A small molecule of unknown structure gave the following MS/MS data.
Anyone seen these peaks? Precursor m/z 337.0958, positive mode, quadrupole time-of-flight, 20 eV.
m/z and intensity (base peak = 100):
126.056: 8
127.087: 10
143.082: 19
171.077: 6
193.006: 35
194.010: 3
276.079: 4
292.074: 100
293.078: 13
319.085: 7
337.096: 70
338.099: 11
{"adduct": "[M+H]+", "formula": "C16H17ClN2O4", "smiles": "Cc1c(C(=O)N2CCCC(O)(C(N)=O)C2)oc2c(Cl)cccc12"}
